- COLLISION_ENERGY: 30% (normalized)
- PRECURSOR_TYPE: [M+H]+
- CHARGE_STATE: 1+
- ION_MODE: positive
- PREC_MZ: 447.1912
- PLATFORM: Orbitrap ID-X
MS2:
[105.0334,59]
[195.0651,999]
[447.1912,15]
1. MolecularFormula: C26H26N2O5
2. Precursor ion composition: C26H27N2O5+
3. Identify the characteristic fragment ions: 105.0334 = benzoyl
4. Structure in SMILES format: c1cc(C(=O)Nc2ccc3c(c2)CN(C(=O)c2ccccc2)CC3)c(OC)c(OC)c1OC
